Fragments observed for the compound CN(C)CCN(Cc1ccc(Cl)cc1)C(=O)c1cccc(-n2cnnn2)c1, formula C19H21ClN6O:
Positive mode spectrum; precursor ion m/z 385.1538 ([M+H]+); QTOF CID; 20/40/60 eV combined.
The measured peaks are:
125.0157 100 C7H6Cl+
312.0904 28
89.0389 6 C7H5+
145.0401 4
117.0452 3
90.0340 3
98.9998 2
CCS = 198.6
